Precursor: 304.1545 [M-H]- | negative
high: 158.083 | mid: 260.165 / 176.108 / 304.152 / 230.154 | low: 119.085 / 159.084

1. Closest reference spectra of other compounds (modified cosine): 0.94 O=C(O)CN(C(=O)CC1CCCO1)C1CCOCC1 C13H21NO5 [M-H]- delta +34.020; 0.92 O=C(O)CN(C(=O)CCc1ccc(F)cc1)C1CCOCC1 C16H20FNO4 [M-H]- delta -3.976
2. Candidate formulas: C18H24FNS (+1.4 ppm), C17H23NO4 (-3.1 ppm), C15H28FNS2 (-9.6 ppm); 18 CHNOPSFCl formulas within 10 ppm
3. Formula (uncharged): C17H23NO4
4. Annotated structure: Cc1cccc(C(C)C(=O)N(CC(=O)O)C2CCOCC2)c1
5. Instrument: Bruker timsTOF Pro 2
6. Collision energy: 20 eV
7. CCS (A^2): 180.9
